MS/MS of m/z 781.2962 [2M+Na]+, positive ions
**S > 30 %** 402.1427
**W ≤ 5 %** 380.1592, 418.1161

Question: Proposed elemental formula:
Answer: C21H21N3O4
Question: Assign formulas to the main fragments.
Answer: 402.1427 C21H21N3NaO4+
Question: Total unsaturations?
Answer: 13
Question: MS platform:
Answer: Bruker timsTOF Pro 2
Question: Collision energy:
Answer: 20 eV
Question: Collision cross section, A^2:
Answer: 262.5
